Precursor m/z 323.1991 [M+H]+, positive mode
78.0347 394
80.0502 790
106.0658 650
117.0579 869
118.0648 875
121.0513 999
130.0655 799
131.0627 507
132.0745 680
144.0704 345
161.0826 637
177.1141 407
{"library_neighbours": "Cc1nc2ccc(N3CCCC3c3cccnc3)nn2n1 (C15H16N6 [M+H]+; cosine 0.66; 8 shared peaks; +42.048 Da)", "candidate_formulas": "C16H31ClO4 (+2.3 ppm), C20H25F3 (+3.1 ppm), C18H22N6 (+3.8 ppm); 23 CHNOPSFCl formulas within 10 ppm", "formula": "C18H22N6", "precursor_ion": "C18H23N6+", "fragments": "130.0655 C9H8N+, 121.0513 C5H5N4+, 118.0648 C8H8N+, 117.0579 C8H7N+, 80.0502 C5H6N+", "groups": "pyridine; pyrrolidine", "smiles": "CC(C)(C)c1nnc2ccc(N3CCCC3c3cccnc3)nn12", "instrument": "Bruker timsTOF Pro 2", "collision_energy": "60 eV", "ccs": "178.7"}
